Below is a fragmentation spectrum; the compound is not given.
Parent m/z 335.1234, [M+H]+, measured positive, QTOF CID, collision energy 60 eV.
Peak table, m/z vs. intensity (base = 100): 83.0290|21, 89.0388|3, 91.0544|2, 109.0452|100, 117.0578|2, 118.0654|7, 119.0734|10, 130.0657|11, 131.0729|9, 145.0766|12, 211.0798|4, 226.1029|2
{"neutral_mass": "334.1151", "precursor_ion": "C17H20FN2O2S+", "fragments": "131.0729 C9H9N+, 130.0657 C9H8N+, 119.0734 C8H9N+, 118.0654 C8H8N+, 109.0452 C7H6F+", "diagnostic_ions": "109.0452 = fluorobenzyl; 91.0544 = benzyl/tropylium", "formula": "C17H19FN2O2S", "rdbe": "9", "groups": "aniline nitrogen, sulfonamide, benzene ring, aryl fluoride", "smiles": "CS(=O)(=O)N1CCc2c(cccc2NCc2cccc(F)c2)C1"}
